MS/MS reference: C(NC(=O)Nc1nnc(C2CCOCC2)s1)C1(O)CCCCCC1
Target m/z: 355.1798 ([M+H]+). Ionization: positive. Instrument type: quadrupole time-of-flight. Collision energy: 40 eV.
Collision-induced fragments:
67.0544/3 <C5H7+>; 75.0011/3; 109.1011/9 <C8H13+>; 126.1280/14 <C8H16N+>;
142.0432/2 <C5H8N3S+>; 156.0602/2 <C6H10N3S+>; 168.0228/4 <C6H6N3OS+>; 168.0590/9 <C7H10N3S+>;
186.0700/100 <C7H12N3OS+>; 188.0668/6; 194.0383/9 <C8H8N3OS+>; 212.0494/66;
214.0447/4
CCS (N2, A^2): 190.6
